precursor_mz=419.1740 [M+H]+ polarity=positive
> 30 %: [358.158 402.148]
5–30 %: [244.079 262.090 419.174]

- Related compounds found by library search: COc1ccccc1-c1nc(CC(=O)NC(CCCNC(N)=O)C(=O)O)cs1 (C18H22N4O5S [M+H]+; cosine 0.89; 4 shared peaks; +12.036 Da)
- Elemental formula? C20H26N4O4S
- rdbe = 10
- Candidate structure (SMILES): CC(C)c1ccc(-c2nc(CC(=O)NC(CCCNC(N)=O)C(=O)O)cs2)cc1
- Instrument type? Orbitrap ID-X
- Collision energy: 20% (normalized)
